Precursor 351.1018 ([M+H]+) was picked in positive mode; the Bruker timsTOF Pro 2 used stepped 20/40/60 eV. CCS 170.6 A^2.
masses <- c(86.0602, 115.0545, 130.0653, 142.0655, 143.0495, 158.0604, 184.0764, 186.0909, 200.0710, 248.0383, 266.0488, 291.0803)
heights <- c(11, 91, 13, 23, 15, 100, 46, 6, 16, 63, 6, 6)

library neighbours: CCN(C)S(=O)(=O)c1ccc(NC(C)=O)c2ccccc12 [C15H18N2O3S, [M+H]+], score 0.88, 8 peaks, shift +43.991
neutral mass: 350.0936
formula: C16H18N2O5S
smiles: O=C(O)CCN(C)S(=O)(=O)c1ccc(NC(C)=O)c2ccccc12
name: 3-(N-methyl-4-acetamidonaphthalene-1-sulfonamido)propanoic acid
